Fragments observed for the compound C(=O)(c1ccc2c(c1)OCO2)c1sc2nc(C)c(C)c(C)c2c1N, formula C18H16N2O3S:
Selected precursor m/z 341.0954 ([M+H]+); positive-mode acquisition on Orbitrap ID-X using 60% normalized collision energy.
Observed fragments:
Abundant: 149.0229 [C8H5O3+], 191.0633 [C10H11N2S+], 219.0584 [C11H11N2OS+], 341.0951 [C18H17N2O3S+] | Less abundant: 121.0280 [C7H5O2+], 164.0524, 192.0712 [C10H12N2S+], 193.0791 [C10H13N2S+], 325.0645 [C17H13N2O3S+] | Low abundance: 147.0917, 311.0854 [C17H15N2O2S+], 313.1010 [C17H17N2O2S+]
